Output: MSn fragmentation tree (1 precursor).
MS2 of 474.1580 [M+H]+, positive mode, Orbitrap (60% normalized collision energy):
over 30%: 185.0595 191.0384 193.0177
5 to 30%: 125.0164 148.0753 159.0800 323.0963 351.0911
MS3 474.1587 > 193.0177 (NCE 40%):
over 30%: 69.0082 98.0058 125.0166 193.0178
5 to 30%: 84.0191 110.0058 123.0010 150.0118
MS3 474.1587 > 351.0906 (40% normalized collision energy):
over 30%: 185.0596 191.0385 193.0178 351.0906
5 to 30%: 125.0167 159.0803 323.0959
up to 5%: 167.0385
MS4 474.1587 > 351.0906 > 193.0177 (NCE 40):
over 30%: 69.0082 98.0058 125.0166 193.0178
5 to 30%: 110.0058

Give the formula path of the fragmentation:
C25H24N5O3S+ -(C7H9NO)-> C18H15N4O2S+
Provide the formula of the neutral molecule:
C25H23N5O3S
SMILES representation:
COc1ccc(NC(=O)C2=C(C)Nc3nc(-c4cccs4)nn3C2c2ccccc2OC)cc1
